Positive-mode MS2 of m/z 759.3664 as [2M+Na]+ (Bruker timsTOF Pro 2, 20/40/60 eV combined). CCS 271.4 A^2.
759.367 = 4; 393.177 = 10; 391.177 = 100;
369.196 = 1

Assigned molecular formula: C17H28N4O3S
Fragment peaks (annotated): 391.177 C17H28N4NaO3S+
RDBE: 6
